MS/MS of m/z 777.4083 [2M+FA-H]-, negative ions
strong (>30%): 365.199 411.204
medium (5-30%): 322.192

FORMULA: C21H26N4O2
FRAGMENTS: 365.199 C21H25N4O2-; 322.192 C20H24N3O-
SMILES: NC(=O)Nc1ccc(C(=O)NCC2CCN(CCc3ccccc3)C2)cc1
INSTRUMENT: Bruker timsTOF Pro 2
COLLISION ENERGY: stepped 20/40/60 eV
CCS: 266.6
